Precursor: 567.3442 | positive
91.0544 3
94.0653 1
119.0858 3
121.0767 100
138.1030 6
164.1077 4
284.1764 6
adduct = [2M+H]+
neutral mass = 283.1685
formula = C17H21N3O
precursor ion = C34H43N6O2+
fragments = 284.1764 C17H22N3O+; 164.1077 C10H14NO+; 138.1030 C7H12N3+; 121.0767 C7H9N2+; 91.0544 C7H7+
diagnostic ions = 91.0544 = benzyl/tropylium
smiles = CCC(C(=O)NC1CCc2cn[nH]c2C1)c1ccccc1
name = 2-phenyl-N-(4,5,6,7-tetrahydro-1H-indazol-6-yl)butanamide
instrument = Bruker timsTOF Pro 2
collision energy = 60 eV
ccs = 229.9
